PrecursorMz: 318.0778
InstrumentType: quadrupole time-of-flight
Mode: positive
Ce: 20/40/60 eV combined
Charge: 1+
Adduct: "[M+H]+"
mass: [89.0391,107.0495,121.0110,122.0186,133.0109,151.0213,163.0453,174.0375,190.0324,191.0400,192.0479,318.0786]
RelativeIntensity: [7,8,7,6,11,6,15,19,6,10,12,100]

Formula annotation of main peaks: 192.0479 C10H10NOS+; 191.0400 C10H9NOS+; 190.0324 C10H8NOS+; 174.0375 C10H8NS+; 163.0453 C9H9NS+; 107.0495 C7H7O+; 89.0391 C7H5+
Determine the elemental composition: C14H14F3NO2S
Please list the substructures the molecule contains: alcohol; benzene ring; thiazole; trifluoromethyl
What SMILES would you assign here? Cc1nc(-c2ccc(OCC(O)CC(F)(F)F)cc2)cs1
Name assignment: 4,4,4-trifluoro-1-[4-(2-methyl-1,3-thiazol-4-yl)phenoxy]butan-2-ol
